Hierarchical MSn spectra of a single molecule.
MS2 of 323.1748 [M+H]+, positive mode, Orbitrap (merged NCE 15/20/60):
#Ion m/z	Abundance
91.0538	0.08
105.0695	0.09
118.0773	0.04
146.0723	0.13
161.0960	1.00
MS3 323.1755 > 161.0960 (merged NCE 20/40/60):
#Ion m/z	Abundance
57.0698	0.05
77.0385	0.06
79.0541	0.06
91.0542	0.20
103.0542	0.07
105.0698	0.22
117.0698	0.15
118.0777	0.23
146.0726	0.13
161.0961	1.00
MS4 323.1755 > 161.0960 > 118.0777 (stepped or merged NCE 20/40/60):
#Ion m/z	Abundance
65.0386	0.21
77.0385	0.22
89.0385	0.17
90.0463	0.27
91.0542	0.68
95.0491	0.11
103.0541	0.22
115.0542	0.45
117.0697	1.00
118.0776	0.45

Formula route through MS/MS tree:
C20H23N2O2+ -(C9H10N2O)-> C11H13O+ -(C2H3O)-> C9H10+
FORMULA	C20H22N2O2
SMILES	Cc1c(C)c(C)n(C(=O)c2ccc(C(C)(C)C)cc2)c(=O)c1C#N
